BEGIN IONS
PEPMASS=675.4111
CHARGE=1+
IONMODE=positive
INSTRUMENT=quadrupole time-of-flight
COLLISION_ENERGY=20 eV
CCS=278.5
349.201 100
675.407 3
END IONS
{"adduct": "[2M+Na]+", "neutral_mass": "326.2107", "formula": "C19H26N4O", "precursor_ion": "C38H52N8NaO2+"}
